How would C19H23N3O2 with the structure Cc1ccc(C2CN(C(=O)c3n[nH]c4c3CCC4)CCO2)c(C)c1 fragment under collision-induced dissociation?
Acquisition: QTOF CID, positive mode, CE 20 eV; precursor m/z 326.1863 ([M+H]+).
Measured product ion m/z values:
135.0559 (34) / 174.1281 (35) / 178.0978 (100) / 192.1386 (36) / 265.1342 (10) / 326.1866 (93)
Ion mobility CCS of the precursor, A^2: 178.7
